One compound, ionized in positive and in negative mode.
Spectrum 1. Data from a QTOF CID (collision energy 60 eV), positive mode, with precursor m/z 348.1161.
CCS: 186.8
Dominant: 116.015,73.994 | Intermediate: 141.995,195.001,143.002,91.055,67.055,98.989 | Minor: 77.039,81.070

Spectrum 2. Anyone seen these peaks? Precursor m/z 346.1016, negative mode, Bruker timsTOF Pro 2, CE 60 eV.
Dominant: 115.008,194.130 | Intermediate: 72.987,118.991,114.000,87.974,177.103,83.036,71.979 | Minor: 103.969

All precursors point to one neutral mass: 347.1088 from 348.1161 as [M+H]+; 347.1089 from 346.1016 as [M-H]-.
Q: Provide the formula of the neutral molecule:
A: C12H21N5O3S2
Q: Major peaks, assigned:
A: from the [M+H]+ precursor, 195.001 C3H7N4O2S2+; 143.002 C3H3N4OS+; 91.055 C7H7+; 77.039 C6H5+; 67.055 C5H7+
Q: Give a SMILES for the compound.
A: CS(=O)(=O)Nc1nnc(NC(=O)C2CCCCCCC2N)s1
